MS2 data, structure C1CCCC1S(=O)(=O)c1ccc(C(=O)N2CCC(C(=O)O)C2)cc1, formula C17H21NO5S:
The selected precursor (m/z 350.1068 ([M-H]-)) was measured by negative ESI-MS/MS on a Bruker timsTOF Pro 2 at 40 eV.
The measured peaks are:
132.046: 0.04 C8H6NO- / 133.032: 0.12 C5H9O2S- / 139.993: 0.52 C6H4O2S- / 148.039: 0.11 / 173.085: 0.02 C11H11NO- / 196.007: 0.19 C8H6NO3S- / 209.064: 1.00 C11H13O2S- / 306.116: 0.08 C16H20NO3S-
CCS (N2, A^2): 189.1
